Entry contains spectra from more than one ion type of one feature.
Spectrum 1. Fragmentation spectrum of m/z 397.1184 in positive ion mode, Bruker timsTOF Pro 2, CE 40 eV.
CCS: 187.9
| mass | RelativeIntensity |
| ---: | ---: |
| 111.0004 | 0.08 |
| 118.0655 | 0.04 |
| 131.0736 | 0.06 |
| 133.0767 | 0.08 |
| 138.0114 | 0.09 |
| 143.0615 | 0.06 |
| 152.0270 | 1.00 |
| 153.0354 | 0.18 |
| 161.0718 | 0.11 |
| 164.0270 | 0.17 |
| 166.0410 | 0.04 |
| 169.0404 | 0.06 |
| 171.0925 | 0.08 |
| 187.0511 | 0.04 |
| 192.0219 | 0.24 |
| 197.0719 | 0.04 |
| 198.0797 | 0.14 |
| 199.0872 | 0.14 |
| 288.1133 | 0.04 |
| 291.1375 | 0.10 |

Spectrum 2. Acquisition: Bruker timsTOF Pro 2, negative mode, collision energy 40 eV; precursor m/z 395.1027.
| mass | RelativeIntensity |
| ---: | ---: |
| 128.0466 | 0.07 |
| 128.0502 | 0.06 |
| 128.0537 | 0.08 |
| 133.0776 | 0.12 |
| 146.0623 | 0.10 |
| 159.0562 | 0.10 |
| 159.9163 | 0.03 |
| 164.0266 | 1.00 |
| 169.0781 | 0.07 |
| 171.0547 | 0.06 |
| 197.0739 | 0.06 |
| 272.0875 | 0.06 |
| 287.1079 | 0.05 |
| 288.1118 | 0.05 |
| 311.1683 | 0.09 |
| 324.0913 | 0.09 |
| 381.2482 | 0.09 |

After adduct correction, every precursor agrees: 396.1111 from 397.1184 as [M+H]+, 396.1100 from 395.1027 as [M-H]-.
{"formula": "C19H17ClN6O2", "fragments": "from the [M-H]- precursor, 324.0913 C18H15ClN3O-, 159.0562 C9H7N2O-, 146.0623 C9H8NO-, 133.0776 C8H9N2-, 128.0502 C9H6N-", "smiles": "Cc1c(C(=O)Nc2ccc3c(c2)N(C(N)=O)CC3)nnn1-c1ccccc1Cl"}
